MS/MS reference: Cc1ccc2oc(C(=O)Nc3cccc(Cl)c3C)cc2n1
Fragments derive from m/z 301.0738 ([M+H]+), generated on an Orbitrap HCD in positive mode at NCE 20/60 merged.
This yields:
79.054  13;
95.049  3;
104.049  6;
106.065  12;
124.076  7;
133.052  3;
134.060  49;
301.074  100
